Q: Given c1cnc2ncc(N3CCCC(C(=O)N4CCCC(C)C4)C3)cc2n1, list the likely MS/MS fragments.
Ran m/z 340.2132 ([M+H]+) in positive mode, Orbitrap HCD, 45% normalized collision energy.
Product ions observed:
340.2135; 57 [C19H26N5O+]
241.1086; 22 [C13H13N4O+]
215.1295; 10 [C12H15N4+]
213.1138; 100 [C12H13N4+]
126.0914; 34 [C7H12NO+]
100.1121; 36 [C6H14N+]
83.0855; 16 [C6H11+]
55.0543; 15 [C4H7+]
